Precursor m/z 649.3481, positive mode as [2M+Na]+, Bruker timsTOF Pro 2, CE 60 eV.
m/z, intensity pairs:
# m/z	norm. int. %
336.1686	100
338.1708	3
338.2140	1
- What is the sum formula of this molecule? C18H23N3O2
- Write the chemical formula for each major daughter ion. 336.1686 C18H23N3NaO2+
